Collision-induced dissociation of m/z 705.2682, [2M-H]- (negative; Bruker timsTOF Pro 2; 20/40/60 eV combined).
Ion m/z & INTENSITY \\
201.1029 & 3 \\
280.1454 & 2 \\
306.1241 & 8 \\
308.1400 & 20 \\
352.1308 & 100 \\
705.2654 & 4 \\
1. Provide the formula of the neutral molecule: C19H19N3O4
2. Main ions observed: 352.1308 C19H18N3O4-; 308.1400 C18H18N3O2-; 306.1241 C18H16N3O2-
3. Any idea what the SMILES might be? O=C(Nc1cccc(C(=O)N2CCCCC2C(=O)O)c1)c1cccnc1
